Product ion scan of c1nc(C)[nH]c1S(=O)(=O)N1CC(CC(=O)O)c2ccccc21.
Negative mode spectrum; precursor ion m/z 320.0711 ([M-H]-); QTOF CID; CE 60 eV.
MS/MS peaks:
65.0151|212 "C3HN2-", 80.0384|868 "C4H4N2-", 81.0469|177 "C4H5N2-", 95.0259|512, 96.0333|1000, 130.0657|73 "C9H8N-"
Collision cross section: 163.8
